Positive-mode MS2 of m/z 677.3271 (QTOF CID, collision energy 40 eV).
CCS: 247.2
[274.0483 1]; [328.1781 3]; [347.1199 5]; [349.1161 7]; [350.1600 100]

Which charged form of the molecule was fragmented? [2M+Na]+. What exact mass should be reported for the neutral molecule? 327.1695. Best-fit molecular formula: C17H21N5O2.
